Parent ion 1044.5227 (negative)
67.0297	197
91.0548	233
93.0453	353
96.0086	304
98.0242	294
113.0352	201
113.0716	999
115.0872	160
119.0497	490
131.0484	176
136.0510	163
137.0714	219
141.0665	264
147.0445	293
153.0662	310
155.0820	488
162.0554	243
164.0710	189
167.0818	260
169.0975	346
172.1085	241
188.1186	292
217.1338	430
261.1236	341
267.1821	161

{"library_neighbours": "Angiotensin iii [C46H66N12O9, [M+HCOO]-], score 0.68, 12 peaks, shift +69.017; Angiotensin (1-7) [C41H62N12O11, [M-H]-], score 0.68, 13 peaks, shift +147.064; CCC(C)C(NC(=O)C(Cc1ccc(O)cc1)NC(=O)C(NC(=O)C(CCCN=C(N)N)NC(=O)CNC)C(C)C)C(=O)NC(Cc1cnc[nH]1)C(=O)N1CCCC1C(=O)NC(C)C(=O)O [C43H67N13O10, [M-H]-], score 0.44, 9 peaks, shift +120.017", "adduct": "[M-H]-", "neutral_mass": "1045.5345", "formula": "C50H71N13O12", "fragments": "261.1236 C14H17N2O3-; 217.1338 C13H17N2O-; 119.0497 C8H7O-; 98.0242 C4H4NO2-; 96.0086 C4H2NO2-", "class": "Carboxylic acids and derivatives / Amino acids, peptides, and analogues", "smiles": "CCC(C)C(NC(=O)C(Cc1ccc(O)cc1)NC(=O)C(NC(=O)C(CCCN=C(N)N)NC(=O)C(N)CC(=O)O)C(C)C)C(=O)NC(Cc1cnc[nH]1)C(=O)N1CCCC1C(=O)NC(Cc1ccccc1)C(=O)O", "name": "Angiotensin ii", "instrument": "Orbitrap ID-X, MSn scans merged into one pseudo-MS2", "collision_energy": "merged NCE 20/30/40/60"}
